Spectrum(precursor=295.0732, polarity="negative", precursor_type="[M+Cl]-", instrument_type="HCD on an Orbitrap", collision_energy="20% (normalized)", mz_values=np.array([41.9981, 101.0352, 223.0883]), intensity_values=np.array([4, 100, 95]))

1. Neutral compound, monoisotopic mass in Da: 260.1049
2. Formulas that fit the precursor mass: C10H16F4O3 (+0.9 ppm), C8H13FN6O3 (+1.9 ppm), C15H16O4 (-4.1 ppm); 10 CHNOPSFCl formulas within 5 ppm
3. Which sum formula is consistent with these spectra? C15H16O4
4. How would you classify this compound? 1,4-dioxanes
5. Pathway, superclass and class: Terpenoids; Sesquiterpenoids; Germacrane sesquiterpenoids
6. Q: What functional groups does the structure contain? lactone; furan; epoxide
7. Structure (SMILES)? CC1=CCCC23OC2C(OC3=O)c2c(C)coc2C1
8. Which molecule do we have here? Linderane
